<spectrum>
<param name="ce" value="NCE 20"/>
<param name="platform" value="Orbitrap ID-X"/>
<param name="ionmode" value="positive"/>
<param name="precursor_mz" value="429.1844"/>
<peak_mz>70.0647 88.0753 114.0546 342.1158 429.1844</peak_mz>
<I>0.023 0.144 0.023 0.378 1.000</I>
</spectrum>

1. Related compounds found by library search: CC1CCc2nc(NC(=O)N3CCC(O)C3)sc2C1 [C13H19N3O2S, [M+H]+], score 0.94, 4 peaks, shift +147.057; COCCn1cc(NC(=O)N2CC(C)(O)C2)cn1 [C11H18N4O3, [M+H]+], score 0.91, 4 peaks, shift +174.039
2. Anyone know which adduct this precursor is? [M+H]+
3. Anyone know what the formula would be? C21H22F2N6O2
4. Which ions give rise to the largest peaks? 342.1158 C17H14F2N5O+, 88.0753 C4H10NO+
5. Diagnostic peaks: 70.0647 = pyrrolinium (proline/pyrrolidine immonium)
6. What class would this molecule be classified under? Pyrrolidines / Phenylpyrrolidines
7. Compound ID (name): Larotrectinib
8. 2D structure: O=C(Nc1cnn2ccc(N3CCCC3c3cc(F)ccc3F)nc12)N1CCC(O)C1
